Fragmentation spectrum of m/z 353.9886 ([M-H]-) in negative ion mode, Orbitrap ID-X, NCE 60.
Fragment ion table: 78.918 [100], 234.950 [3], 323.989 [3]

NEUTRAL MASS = 354.9956
FORMULA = C16H10BrN3O2
DIAGNOSTIC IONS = 78.918 = bromide
SMILES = O=Nc1c(-c2c(O)[nH]c3cc(Br)ccc23)[nH]c2ccccc12
